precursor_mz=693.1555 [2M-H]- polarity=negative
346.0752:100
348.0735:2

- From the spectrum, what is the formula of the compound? C17H17NO5S
- Sum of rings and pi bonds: 10
- Which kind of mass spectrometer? Bruker timsTOF Pro 2
- Which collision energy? 20 eV
- Collision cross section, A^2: 254.4
